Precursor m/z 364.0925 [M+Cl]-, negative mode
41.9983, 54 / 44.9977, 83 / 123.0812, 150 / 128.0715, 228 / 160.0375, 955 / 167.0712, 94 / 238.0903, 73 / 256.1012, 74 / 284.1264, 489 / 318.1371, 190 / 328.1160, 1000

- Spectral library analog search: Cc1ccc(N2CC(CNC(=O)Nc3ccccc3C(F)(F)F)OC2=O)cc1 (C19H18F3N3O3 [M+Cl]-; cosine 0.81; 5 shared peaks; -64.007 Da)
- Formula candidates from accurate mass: C12H17F2N7S (-1.0 ppm), C14H20F5NS (-1.7 ppm), C16H18F3NO3 (-2.4 ppm), C9H24ClN7S2 (+2.4 ppm); 25 CHNOPSFCl formulas within 5 ppm
- Identify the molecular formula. C16H18F3NO3
- Note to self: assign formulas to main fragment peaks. 328.1160 C16H17F3NO3-; 284.1264 C15H17F3NO-; 160.0375 C7H5F3N-
- Hallmark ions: 41.9983 = cyanate
- In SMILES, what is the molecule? C(C(=O)O)C1(CC(=O)Nc2ccc(C(F)(F)F)cc2)CCCC1
- Which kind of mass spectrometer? Orbitrap ID-X, MSn scans merged into one pseudo-MS2
- Which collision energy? merged NCE 15/20/40/60
